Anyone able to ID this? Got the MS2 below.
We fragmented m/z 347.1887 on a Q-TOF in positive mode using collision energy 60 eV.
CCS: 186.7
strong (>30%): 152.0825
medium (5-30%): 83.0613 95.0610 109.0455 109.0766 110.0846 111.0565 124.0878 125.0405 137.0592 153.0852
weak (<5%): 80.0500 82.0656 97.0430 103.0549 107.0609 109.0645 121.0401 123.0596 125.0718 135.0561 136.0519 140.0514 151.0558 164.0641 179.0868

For [M+H]+ the neutral molecule weighs 347.1887 - 1.0073 = 346.1814.
44 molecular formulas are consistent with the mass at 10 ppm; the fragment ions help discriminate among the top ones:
C15H24F2N4O3 -0.6 ppm, 99%
C19H27N2O2P +1.2 ppm, 97%
C16H28FN2O3P -2.1 ppm, 99%
C18H23FN4O2 +2.7 ppm, 100%
C11H20F2N10O +7.1 ppm, 99%
Both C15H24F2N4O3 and C18H23FN4O2 rationalize the MS/MS pattern to the same extent, and the correct formula is C18H23FN4O2 (+2.7 ppm, RDBE 9).
The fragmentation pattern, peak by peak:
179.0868 C11H12FO+, loss of C7H12N4O
151.0558 C9H8FO+, loss of C9H16N4O
125.0405 C7H6FO+, loss of C11H18N4O
123.0596 C8H8F+, loss of C10H16N4O2
110.0846 C6H10N2+, loss of C12H14FN2O2
109.0455 C7H6F+, loss of C11H18N4O2; fluorobenzyl
107.0609 C6H7N2+, loss of C12H17FN2O2
This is 1-(7-fluoro-2,2-dimethyl-3,4-dihydro-2H-1-benzopyran-4-yl)-3-(1,3,5-trimethyl-1H-pyrazol-4-yl)urea (C18H23FN4O2): Cc1nn(C)c(C)c1NC(=O)NC1CC(C)(C)Oc2cc(F)ccc21
